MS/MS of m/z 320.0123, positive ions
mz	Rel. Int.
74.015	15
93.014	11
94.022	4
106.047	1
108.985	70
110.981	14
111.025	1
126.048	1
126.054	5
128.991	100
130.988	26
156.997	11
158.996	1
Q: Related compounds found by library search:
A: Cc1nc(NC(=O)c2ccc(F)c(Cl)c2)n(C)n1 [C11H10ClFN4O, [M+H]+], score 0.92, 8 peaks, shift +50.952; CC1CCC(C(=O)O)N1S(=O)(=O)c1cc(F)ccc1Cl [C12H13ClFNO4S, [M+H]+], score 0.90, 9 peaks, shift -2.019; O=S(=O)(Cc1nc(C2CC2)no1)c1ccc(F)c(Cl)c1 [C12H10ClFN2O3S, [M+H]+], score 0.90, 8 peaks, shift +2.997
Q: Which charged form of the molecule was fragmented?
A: [M+H]+
Q: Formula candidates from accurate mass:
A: C10H10ClF4NO2S (-2.1 ppm), C15H8Cl2FN3 (-9.1 ppm), C12H11ClFNO4S (-9.8 ppm); 80 CHNOPSFCl formulas within 10 ppm
Q: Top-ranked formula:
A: C10H10ClF4NO2S
Q: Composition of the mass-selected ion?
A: C10H11ClF4NO2S+
Q: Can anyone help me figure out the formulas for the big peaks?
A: 94.022 C6H3F+, 93.014 C6H2F+, 74.015 C6H2+
Q: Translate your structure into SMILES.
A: CN(CCC(F)(F)F)S(=O)(=O)c1cc(F)ccc1Cl
Q: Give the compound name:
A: 2-chloro-5-fluoro-N-methyl-N-(3,3,3-trifluoropropyl)benzene-1-sulfonamide
Q: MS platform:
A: Bruker timsTOF Pro 2
Q: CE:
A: 60 eV
Q: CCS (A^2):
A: 150.9
